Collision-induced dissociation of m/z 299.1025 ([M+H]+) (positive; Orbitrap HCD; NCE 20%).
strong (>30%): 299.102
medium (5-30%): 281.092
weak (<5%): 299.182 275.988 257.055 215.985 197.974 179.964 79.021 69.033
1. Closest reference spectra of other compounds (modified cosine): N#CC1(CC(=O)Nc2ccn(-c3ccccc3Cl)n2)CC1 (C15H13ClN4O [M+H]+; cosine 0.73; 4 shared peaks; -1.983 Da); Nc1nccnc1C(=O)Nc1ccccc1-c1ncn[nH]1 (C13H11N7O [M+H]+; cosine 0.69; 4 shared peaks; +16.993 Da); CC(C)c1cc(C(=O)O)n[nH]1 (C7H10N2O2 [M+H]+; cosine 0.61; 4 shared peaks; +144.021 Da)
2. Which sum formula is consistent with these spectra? C16H14N2O4
3. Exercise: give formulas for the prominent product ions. 281.092 C16H13N2O3+
4. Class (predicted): 1-benzopyrans
5. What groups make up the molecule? carboxylic acid, benzene ring, pyridine
6. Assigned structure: CC(C)c1ccc2oc3nc(N)c(C(=O)O)cc3c(=O)c2c1
7. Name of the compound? amlexanox
